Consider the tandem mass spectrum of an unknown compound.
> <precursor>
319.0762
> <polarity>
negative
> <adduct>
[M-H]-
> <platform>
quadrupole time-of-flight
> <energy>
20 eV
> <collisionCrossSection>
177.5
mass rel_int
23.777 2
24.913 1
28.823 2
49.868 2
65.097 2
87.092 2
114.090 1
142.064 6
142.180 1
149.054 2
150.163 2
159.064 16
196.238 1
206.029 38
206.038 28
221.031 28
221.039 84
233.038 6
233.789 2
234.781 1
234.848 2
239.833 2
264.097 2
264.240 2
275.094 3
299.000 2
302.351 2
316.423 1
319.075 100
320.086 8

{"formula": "C15H16N2O4S", "smiles": "Cc1cnc2c(S(=O)(=O)NC3CC(C(=O)O)C3)cccc2c1", "name": "3-(3-methylquinoline-8-sulfonamido)cyclobutane-1-carboxylic acid"}
